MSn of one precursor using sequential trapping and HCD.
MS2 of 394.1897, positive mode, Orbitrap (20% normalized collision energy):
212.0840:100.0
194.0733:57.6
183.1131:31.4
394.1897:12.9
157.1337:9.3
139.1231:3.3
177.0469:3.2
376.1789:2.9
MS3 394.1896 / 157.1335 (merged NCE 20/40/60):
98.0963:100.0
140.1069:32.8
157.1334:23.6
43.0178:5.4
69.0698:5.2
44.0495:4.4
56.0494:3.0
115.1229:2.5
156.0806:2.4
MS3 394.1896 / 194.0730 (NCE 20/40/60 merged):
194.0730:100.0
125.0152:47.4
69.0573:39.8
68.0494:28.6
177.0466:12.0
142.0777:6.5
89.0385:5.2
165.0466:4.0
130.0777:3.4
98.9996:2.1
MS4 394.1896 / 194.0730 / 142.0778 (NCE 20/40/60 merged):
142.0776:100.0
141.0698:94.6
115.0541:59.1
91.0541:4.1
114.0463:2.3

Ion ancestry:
C20H29ClN3O3+, minus C12H12ClNO2 gives C8H17N2O+
C20H29ClN3O3+, minus C9H16N2O3 gives C11H13ClN+, minus ClH3N gives C11H10+
1. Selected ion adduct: [M+H]+
2. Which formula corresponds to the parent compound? C20H28ClN3O3
3. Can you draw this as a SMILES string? CC(=O)N1CCC(CNC(=O)N2CCC(O)(Cc3cccc(Cl)c3)C2)CC1
